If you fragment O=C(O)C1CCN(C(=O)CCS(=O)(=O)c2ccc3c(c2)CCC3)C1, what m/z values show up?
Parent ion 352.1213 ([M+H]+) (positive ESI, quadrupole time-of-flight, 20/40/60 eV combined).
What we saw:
# +++ 30-100%
116.0677 165.0378 170.0818 352.1229
# ++ 5-30%
98.0605 110.0604 115.0542 137.0425 152.0714 167.0331 237.0581
# + 0-5%
70.0653
